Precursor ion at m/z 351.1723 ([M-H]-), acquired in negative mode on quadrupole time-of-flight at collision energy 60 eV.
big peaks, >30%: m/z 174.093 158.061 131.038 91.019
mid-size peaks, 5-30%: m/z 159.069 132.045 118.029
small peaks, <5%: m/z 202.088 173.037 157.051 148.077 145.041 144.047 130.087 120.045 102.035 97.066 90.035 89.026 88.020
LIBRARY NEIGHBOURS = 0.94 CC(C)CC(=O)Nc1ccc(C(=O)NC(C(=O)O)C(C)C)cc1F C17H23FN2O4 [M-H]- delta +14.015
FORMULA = C18H25FN2O4
FRAGMENTS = 174.093 C11H12NO-, 158.061 C10H8NO-, 132.045 C8H6NO-, 131.038 C8H5NO-, 118.029 C7H4NO-
SMILES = CCC(C)C(NC(=O)c1ccc(NC(=O)CC(C)C)c(F)c1)C(=O)O
NAME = (2S,3S)-2-{[3-fluoro-4-(3-methylbutanamido)phenyl]formamido}-3-methylpentanoic acid
